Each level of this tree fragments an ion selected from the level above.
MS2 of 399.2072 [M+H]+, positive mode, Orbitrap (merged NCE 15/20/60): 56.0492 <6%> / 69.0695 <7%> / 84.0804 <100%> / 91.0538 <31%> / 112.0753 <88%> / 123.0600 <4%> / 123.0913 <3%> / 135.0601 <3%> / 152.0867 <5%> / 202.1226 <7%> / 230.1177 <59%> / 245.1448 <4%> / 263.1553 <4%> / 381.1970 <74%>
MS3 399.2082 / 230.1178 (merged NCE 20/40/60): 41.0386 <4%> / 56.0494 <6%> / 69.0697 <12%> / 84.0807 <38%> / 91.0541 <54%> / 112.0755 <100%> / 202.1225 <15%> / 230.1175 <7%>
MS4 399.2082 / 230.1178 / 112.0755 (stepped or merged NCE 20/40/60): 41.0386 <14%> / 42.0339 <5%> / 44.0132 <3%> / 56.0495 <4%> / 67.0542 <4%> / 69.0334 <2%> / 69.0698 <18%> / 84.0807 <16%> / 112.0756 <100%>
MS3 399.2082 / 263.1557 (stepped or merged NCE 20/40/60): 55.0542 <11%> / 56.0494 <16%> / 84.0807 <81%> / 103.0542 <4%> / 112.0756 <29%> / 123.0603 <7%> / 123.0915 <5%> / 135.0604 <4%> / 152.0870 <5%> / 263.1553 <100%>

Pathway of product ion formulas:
C23H28FN2O3+, minus C9H12FNO gives C14H16NO2+, minus C8H6O gives C6H10NO+
C23H28FN2O3+, minus C8H8O2 gives C15H20FN2O+
FORMULA: C23H27FN2O3
SMILES: CC(O)(CNC(=O)C1CCCN(C(=O)Cc2ccccc2)C1)c1ccc(F)cc1
